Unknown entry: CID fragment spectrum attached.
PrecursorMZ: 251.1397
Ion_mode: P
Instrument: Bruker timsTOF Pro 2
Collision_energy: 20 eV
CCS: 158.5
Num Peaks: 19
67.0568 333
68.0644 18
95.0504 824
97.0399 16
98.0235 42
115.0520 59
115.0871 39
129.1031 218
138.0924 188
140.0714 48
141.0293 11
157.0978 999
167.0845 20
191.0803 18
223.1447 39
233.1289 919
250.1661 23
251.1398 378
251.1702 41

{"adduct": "[M+H]+", "formula": "C13H18N2O3", "smiles": "C1C=CCC1C(=O)NC1CC(=O)N(C(C)C)C1=O"}
